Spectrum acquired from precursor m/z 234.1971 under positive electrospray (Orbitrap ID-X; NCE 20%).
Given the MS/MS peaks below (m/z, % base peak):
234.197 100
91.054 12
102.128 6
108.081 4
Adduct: [M+H]+
Neutral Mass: 233.1892
Fragments: 108.081 C7H10N+; 102.128 C6H16N+; 91.054 C7H7+
Formula: C14H23N3
Groups: guanidine, benzene ring
Smiles: c1ccccc1CN=C(N)NCCCCCC
Name: 1-Benzyl-3-hexylguanidine
